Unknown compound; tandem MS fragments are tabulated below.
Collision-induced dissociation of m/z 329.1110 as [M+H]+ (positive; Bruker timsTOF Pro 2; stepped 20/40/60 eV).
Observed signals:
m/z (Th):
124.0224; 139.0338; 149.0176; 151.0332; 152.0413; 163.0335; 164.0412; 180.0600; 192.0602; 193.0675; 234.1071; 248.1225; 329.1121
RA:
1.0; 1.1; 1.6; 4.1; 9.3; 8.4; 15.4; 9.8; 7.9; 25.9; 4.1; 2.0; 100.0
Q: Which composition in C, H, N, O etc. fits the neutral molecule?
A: C13H20N4O2S2
Q: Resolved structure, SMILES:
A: Cc1nc(NCC(C)(C)CS(N)(=O)=O)c2c(C)csc2n1
